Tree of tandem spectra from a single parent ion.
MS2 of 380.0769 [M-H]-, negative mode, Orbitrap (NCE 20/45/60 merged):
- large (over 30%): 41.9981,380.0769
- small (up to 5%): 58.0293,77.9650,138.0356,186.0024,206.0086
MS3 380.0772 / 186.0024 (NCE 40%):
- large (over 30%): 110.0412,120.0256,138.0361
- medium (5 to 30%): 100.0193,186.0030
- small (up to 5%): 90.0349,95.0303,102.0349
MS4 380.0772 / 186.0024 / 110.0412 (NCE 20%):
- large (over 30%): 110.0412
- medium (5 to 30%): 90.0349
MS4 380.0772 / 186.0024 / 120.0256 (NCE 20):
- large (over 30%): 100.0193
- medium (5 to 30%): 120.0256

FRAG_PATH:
C18H16F2NO4S-, minus C8H12F2O3 gives C10H4NOS-
formula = C18H17F2NO4S
smiles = O=C(CC1OCCc2ccccc21)NS(=O)(=O)Cc1cccc(F)c1F
